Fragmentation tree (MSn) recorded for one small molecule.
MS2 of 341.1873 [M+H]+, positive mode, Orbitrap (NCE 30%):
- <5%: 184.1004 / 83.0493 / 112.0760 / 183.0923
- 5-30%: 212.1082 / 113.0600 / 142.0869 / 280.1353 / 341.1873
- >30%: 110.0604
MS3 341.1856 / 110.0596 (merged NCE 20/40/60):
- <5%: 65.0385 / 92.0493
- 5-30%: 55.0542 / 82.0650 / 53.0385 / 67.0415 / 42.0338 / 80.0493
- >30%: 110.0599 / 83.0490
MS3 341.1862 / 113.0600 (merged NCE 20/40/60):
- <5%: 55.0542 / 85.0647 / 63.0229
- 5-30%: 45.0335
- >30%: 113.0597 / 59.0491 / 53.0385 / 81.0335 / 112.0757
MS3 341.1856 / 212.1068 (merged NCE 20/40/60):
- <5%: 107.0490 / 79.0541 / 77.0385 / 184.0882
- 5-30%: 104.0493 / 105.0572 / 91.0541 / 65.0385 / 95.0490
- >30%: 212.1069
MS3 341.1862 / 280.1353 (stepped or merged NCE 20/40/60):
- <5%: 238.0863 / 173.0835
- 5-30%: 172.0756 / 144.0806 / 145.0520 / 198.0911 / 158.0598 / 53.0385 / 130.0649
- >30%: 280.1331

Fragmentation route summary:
C20H25N2O3+, minus C14H17NO2 gives C6H8NO+
C20H25N2O3+, minus C14H16N2O gives C6H9O2+
C20H25N2O3+, minus C6H11NO2 gives C14H14NO+
C20H25N2O3+, minus C2H7NO gives C18H18NO2+
formula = C20H24N2O3
smiles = COCC1(C(=O)Nc2ccc(Oc3ccc(C)cc3)cc2)CCNC1
